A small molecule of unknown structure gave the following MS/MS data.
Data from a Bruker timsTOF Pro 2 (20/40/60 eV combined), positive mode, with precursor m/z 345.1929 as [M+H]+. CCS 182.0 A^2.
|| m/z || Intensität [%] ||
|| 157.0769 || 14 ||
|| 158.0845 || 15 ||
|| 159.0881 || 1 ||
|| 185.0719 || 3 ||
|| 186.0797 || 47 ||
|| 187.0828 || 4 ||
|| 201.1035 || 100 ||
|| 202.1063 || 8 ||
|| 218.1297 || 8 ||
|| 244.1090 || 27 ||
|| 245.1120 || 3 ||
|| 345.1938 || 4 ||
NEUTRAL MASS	344.1848
PRECURSOR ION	C18H25N4O3+
FRAGMENTS	244.1090 C13H14N3O2+, 218.1297 C12H16N3O+, 201.1035 C12H13N2O+, 186.0797 C11H10N2O+, 185.0719 C11H9N2O+, 158.0845 C10H10N2+, 157.0769 C10H9N2+
FORMULA	C18H24N4O3
RDBE	9
GROUPS	methoxy, urea, benzene ring, imidazole
SMILES	COc1cccc(C(NC(=O)NCC2CCCO2)c2nccn2C)c1
